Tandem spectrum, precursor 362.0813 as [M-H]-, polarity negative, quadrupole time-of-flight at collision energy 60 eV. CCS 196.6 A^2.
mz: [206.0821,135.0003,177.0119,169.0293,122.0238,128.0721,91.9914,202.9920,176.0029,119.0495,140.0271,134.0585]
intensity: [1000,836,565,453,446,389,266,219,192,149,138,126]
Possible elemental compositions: C12H21F3NO4PS (+1.3 ppm), C13H15F2N3O7 (+2.1 ppm), C18H18ClNO5 (+3.4 ppm), C22H12F3NO (+4.1 ppm), C12H17N3O10 (-7.8 ppm); 110 CHNOPSFCl formulas within 10 ppm. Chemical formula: C18H18ClNO5. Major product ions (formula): 206.0821 C11H12NO3-; 202.9920 C11H4ClO2-; 177.0119 C10H6ClO-; 176.0029 C10H5ClO-; 169.0293 C11H5O2-; 128.0721 C6H10NO2-; 122.0238 C6H4NO2-. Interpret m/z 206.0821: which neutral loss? C7H5ClO2. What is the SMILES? O=C(O)CN(C(=O)c1ccc(-c2ccccc2Cl)o1)C1CCOCC1.
